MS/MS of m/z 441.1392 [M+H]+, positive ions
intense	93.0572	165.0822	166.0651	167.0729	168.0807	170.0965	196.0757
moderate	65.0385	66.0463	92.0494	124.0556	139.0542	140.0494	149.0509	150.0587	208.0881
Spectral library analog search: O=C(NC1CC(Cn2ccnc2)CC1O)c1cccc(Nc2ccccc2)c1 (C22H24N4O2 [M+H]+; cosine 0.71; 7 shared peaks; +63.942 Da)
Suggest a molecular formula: C22H21FN4O3S
Please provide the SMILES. CN1c2ccc(F)cc2N(CCNC(=O)N(c2ccccc2)c2ccccc2)S1(=O)=O
Instrument: Orbitrap ID-X, MSn scans merged into one pseudo-MS2
CE: NCE 20/30/40/60 merged
